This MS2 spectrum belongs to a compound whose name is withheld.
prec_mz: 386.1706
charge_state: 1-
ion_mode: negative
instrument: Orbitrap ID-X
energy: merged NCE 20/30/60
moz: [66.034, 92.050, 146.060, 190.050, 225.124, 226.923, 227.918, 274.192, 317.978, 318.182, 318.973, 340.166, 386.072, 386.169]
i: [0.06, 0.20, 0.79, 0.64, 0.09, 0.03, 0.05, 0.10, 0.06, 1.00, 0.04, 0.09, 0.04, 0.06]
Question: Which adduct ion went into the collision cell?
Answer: [M+HCOO]-
Question: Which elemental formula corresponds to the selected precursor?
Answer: C20H24N3O5-
Question: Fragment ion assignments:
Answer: 340.166 C19H22N3O3-; 225.124 C11H17N2O3-; 190.050 C10H8NO3-; 146.060 C9H8NO-; 92.050 C6H6N-; 66.034 C4H4N-
Question: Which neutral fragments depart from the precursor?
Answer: CH2O2 (formic acid from the adduct) to 340.166
Question: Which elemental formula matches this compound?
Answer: C19H23N3O3
Question: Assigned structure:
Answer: Cc1c(OCC(=O)N2CCN(c3ccccc3)CC2)c(=O)ccn1C
